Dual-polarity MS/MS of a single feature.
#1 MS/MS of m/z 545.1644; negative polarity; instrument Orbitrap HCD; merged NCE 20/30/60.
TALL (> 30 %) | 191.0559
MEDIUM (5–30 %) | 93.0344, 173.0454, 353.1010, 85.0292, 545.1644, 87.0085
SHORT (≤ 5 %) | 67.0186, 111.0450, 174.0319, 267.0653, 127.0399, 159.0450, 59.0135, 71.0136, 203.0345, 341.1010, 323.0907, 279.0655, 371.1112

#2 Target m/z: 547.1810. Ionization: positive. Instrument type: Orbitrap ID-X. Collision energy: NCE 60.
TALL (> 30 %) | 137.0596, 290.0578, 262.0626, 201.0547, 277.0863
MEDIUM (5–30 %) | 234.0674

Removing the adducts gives 546.1717 from 545.1644 as [M-H]-; 546.1737 from 547.1810 as [M+H]+.
1. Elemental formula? C27H30O12
2. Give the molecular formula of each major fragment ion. from the [M-H]- precursor, 353.1010 C20H17O6-; 191.0559 C7H11O6-; 173.0454 C7H9O5-; 93.0344 C6H5O-; 85.0292 C4H5O2-
3. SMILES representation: OC1(C(=O)O)CC(O)C(O)C(OC(=O)C=Cc2cc(OC)c3c(c2)C(CO)C(c2ccc(O)c(OC)c2)O3)C1
